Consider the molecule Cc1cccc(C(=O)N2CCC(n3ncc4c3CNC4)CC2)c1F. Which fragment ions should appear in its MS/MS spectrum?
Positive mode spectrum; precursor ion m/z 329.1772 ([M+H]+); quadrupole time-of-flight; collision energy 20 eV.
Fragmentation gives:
122.072 4
137.040 38
176.119 26
218.099 20
220.113 20
300.149 6
329.178 100
CCS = 170.9
